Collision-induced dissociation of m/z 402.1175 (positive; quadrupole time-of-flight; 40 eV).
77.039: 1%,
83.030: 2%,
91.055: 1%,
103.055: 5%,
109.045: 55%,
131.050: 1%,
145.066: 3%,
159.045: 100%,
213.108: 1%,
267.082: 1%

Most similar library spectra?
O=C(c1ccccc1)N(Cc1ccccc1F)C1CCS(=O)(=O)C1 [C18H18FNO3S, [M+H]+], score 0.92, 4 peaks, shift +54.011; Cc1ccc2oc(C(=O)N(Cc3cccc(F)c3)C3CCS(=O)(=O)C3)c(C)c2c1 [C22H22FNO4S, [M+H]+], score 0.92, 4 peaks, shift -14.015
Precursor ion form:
[M+H]+
Candidate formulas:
C21H20FNO4S (+1.3 ppm), C17H19N7OS2 (+2.4 ppm), C22H13F2N5O (+3.5 ppm), C19H26Cl2NO2P (+6.0 ppm), C20H20ClN3O4 (-10.0 ppm); 159 CHNOPSFCl formulas within 10 ppm
Molecular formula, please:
C21H20FNO4S
Annotate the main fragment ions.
109.045 C7H6F+; 103.055 C8H7+
Any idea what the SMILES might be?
Cc1c(C(=O)N(Cc2cccc(F)c2)C2CCS(=O)(=O)C2)oc2ccccc12
Structure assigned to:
N-(1,1-dioxo-1lambda6-thiolan-3-yl)-N-[(3-fluorophenyl)methyl]-3-methyl-1-benzofuran-2-carboxamide
